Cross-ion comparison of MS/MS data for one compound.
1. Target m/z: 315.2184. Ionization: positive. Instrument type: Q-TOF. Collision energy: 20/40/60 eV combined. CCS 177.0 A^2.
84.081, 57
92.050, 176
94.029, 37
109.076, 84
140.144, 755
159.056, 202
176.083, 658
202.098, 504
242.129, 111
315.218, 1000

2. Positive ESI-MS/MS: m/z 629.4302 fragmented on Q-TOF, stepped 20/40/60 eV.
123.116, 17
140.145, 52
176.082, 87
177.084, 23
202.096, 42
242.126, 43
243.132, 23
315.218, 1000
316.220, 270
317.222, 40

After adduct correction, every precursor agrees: 314.2111 from 315.2184 as [M+H]+; 314.2115 from 629.4302 as [2M+H]+.
1. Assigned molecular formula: C18H26N4O
2. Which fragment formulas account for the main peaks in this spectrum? from the [2M+H]+ precursor, 315.218 C18H27N4O+, 202.096 C11H12N3O+, 176.082 C9H10N3O+, 140.145 C9H18N+
3. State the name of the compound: 7-methyl-2-[(2,2,6,6-tetramethylpiperidin-4-yl)amino]-4H-pyrido[1,2-a]pyrimidin-4-one
4. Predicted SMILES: Cc1ccc2nc(NC3CC(C)(C)NC(C)(C)C3)cc(=O)n2c1
